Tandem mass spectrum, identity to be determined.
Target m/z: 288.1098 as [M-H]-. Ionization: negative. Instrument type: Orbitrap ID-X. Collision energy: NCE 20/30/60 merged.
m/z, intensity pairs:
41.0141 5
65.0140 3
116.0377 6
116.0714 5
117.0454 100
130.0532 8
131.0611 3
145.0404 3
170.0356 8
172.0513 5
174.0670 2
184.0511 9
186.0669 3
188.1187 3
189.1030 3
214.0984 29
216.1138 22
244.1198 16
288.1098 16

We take [M-H]-, so the intact neutral weighs 288.1098 + 1.0073 = 289.1171 Da.
How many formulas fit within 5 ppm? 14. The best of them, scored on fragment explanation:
C13H15N5O3 -1.4 ppm, 100%
C8H16ClN9O +1.5 ppm, 65%
C13H18ClF2N3 +4.7 ppm, 56%
Assigning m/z 244.1198 as C12H14N5O- works for C13H15N5O3; the same peak has no subformula in C8H16ClN9O.
Best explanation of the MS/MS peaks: C13H15N5O3 (-1.4 ppm, RDBE 9).
Fragment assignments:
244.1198 C12H14N5O-, loss of carbon dioxide (CO2)
116.0714 C5H10NO2-, loss of C8H4N4O
Bond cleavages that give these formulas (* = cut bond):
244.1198 *CN(CCC)C(=O)c1ccc(-n2cnnn2)cc1
116.0714 *N(CCC)CC(=O)O
Answer: 2-{N-propyl-1-[4-(1H-1,2,3,4-tetrazol-1-yl)phenyl]formamido}acetic acid; C13H15N5O3; CCCN(CC(=O)O)C(=O)c1ccc(-n2cnnn2)cc1
